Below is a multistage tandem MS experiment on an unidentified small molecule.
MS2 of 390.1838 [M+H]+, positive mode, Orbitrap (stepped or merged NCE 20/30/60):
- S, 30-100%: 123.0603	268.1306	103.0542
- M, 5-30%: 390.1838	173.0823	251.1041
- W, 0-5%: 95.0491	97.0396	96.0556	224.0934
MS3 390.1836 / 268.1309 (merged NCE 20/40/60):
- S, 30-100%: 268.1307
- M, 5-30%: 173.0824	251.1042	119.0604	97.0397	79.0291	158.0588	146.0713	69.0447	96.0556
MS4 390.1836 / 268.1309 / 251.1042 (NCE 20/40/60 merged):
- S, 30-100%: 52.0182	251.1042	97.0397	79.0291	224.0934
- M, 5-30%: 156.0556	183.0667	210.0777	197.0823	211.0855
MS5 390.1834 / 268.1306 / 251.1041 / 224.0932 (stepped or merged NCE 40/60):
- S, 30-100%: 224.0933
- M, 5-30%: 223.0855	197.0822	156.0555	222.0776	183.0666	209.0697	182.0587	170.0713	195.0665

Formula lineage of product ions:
C21H21FN7+, minus C8H7F gives C13H14N7+, minus H3N gives C13H11N6+, minus CHN gives C12H10N5+
From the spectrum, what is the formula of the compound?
C21H20FN7
Annotation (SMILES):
CC(Nc1cc(-c2cnn(C)c2)cc(Nc2cnccn2)n1)c1ccc(F)cc1
Molecule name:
ilginatinib
